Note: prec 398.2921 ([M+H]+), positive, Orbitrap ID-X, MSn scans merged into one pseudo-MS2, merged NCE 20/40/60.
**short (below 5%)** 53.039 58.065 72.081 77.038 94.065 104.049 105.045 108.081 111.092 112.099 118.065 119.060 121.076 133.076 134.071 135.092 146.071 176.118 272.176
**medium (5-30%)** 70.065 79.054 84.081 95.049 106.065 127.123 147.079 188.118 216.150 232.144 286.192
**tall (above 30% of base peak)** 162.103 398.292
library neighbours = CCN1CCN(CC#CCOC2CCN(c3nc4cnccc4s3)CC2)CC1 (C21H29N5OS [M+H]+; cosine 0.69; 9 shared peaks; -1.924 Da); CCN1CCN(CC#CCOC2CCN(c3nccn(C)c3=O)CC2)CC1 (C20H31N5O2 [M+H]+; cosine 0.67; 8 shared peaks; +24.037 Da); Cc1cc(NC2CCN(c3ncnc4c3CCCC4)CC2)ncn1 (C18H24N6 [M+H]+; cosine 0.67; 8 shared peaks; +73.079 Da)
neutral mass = 397.2842
candidate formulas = C23H35N5O (+1.7 ppm), C23H43NS2 (+2.8 ppm), C22H40ClN3O (-2.9 ppm); 10 CHNOPSFCl formulas within 5 ppm
formula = C23H35N5O
fragments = 286.192 C17H24N3O+, 232.144 C13H18N3O+, 162.103 C9H12N3+
diagnostic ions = 84.081 = tetrahydropyridinium (piperidine type)
name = 4-(4-{[4-(4-ethylpiperazin-1-yl)but-2-yn-1-yl]oxy}piperidin-1-yl)-5,6,7,8-tetrahydroquinazoline
smiles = CCN1CCN(CC#CCOC2CCN(c3ncnc4c3CCCC4)CC2)CC1
